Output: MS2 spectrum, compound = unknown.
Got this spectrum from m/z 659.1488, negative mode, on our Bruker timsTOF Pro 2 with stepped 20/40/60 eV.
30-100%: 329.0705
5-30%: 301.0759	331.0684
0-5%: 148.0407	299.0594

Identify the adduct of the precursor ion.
[2M-H]-
Which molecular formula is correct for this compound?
C17H15ClN2O3
Identified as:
N-[1-(3-chlorophenyl)ethyl]-3-oxo-3,4-dihydro-2H-1,4-benzoxazine-6-carboxamide
What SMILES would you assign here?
CC(NC(=O)c1ccc2c(c1)NC(=O)CO2)c1cccc(Cl)c1
